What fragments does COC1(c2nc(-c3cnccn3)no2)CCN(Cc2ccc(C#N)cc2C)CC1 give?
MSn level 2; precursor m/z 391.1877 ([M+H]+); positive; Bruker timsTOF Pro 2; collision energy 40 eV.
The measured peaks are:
[130.0658, 1.000]
[243.1500, 0.236]
[159.0930, 0.100]
[103.0552, 0.056]
[201.0779, 0.042]
[173.0830, 0.028]
CCS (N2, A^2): 195.8
